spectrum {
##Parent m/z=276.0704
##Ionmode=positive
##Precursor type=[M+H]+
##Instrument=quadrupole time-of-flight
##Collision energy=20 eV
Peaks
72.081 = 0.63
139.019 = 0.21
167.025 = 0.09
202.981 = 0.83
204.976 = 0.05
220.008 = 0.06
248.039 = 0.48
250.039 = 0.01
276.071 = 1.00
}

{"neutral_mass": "275.0628", "formula": "C11H14FNO4S", "smiles": "CCN(CC)S(=O)(=O)c1ccc(F)c(C(=O)O)c1"}
